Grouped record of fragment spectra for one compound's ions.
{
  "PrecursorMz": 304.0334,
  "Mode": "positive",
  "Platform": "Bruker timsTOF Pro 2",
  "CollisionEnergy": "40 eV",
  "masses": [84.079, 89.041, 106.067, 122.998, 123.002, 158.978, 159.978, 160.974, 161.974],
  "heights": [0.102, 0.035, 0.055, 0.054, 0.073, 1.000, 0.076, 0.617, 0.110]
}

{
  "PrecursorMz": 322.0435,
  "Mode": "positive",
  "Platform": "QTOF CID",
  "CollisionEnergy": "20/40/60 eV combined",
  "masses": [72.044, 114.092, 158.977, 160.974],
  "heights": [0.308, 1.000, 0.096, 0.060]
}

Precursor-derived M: 321.0367 from 304.0334 as [M+H-H2O]+; 321.0362 from 322.0435 as [M+H]+.
Formula: C13H17Cl2NO2S
Fragments: from the [M+H-H2O]+ precursor, 158.978 C7H5Cl2+, 122.998 C7H4Cl+, 106.067 C4H12NS+, 89.041 C4H9S+, 84.079 C5H10N+
Smiles: CN(C)C(=O)CCCS(=O)Cc1ccc(Cl)c(Cl)c1
Name: 4-[(3,4-dichlorophenyl)methanesulfinyl]-N,N-dimethylbutanamide
